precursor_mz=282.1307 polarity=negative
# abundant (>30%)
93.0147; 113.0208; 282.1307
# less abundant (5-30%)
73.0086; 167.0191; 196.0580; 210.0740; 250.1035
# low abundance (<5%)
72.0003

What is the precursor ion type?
[M-H]-
Assigned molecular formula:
C15H19F2NO2
Elemental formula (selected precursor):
C15H18F2NO2-
double_bond_equivalents:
6
Annotation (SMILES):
COC1C(C)C(NC(=O)c2cc(F)cc(F)c2)C1(C)C
Which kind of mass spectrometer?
Bruker timsTOF Pro 2
Which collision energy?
20/40/60 eV combined
Collision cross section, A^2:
166.1
